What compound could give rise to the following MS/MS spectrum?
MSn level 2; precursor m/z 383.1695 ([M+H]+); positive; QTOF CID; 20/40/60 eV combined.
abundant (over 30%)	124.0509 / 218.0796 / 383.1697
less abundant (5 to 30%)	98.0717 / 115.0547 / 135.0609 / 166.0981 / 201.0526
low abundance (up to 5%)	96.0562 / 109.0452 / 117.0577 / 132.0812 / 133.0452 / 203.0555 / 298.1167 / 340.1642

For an [M+H]+ ion, the uncharged species has mass 383.1695 - 1.0073 = 382.1622 Da.
Got 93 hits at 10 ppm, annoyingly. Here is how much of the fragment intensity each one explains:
C19H25F2N2O2P +0.1 ppm, 100%
C11H21F3N10S -0.3 ppm, 99%
C13H19FN10O3 -0.9 ppm, 100%
C18H21F3N4O2 +1.5 ppm, 100%
C16H18N10O2 +2.1 ppm, 99%
While C18H21F3N4O2 and C13H19FN10O3 explain an equal share of the peaks, the assignment goes to C18H21F3N4O2 (+1.5 ppm, RDBE 9).
Working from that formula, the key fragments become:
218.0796 C10H11F3NO+, loss of C8H11N3O
201.0526 C10H8F3O+, loss of C8H14N4O
166.0981 C8H12N3O+, loss of C10H10F3NO
132.0812 C9H10N+, loss of C9H12F3N3O2
124.0509 C5H6N3O+, loss of C13H16F3NO
115.0547 C9H7+, loss of C9H15F3N4O2
98.0717 C4H8N3+, loss of C14H14F3NO2
Substructure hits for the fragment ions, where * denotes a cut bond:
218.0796 *NC1(c2cccc(OC(F)(F)F)c2)CC1
201.0526 *C1(c2cccc(OC(F)(F)F)c2)CC1
166.0981 *C(=O)Nc1cc(C)n(C(C)C)n1
132.0812 *NC1(c2cccc(*)c2)CC1
Final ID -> Cc1cc(NC(=O)NC2(c3cccc(OC(F)(F)F)c3)CC2)nn1C(C)C | C18H21F3N4O2
